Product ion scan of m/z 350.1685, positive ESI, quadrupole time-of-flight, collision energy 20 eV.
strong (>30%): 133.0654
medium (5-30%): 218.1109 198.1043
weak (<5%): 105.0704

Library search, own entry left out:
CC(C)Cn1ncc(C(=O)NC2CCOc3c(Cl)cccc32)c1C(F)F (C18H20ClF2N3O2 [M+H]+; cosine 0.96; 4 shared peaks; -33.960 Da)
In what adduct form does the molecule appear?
[M+H]+
Give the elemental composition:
C18H21F2N3O2
Top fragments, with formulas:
218.1109 C9H14F2N3O+, 105.0704 C8H9+
Structure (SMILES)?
CC(C)Cn1ncc(C(=O)NC2CCOc3ccccc32)c1C(F)F
